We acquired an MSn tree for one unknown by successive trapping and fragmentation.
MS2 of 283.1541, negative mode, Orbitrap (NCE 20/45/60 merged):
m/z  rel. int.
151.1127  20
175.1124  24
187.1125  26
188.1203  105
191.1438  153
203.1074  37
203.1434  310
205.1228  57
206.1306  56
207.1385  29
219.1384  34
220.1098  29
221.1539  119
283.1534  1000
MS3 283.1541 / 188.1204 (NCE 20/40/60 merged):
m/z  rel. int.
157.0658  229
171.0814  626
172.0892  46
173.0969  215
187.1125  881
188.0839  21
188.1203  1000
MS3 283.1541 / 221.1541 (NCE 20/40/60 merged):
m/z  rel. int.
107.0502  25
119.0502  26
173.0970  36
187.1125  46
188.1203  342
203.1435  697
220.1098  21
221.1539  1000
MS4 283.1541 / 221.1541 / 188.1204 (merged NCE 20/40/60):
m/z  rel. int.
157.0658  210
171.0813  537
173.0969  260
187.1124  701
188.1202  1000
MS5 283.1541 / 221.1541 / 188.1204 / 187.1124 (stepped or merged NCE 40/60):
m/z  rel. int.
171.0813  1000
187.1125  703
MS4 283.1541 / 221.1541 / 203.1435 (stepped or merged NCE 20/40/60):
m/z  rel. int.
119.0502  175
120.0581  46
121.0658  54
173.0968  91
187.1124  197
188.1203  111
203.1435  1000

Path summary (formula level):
C15H23O5-, minus C2H7O4 gives C13H16O-
C15H23O5-, minus CH2O3 gives C14H21O2-, minus CH5O gives C13H16O-, minus H gives C13H15O-
C15H23O5-, minus CH2O3 gives C14H21O2-, minus H2O gives C14H19O-
Precursor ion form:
[M-H]-
Which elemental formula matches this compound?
C15H24O5
Compound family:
Organic acids and derivatives > Hydroxy acids and derivatives > Alpha hydroxy acids and derivatives
SMILES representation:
CC1(C)CCCC2(C)C1C(O)C=C(CO)C2(O)C(=O)O
